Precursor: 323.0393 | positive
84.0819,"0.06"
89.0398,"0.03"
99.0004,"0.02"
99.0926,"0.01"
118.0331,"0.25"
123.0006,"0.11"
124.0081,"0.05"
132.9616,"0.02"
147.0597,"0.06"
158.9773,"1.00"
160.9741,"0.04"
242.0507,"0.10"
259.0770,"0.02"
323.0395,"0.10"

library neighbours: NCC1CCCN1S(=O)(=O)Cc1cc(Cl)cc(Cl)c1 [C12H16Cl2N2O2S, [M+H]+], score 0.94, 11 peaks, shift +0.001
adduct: [M+H]+
formula: C12H16Cl2N2O2S
precursor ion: C12H17Cl2N2O2S+
fragments: 147.0597 C5H11N2OS+; 118.0331 C4H8NOS+; 84.0819 C5H10N+
smiles: O=S(=O)(Cc1ccc(Cl)c(Cl)c1)N1CCCC1CN
instrument: Bruker timsTOF Pro 2
collision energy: 20/40/60 eV combined
ccs: 167.2
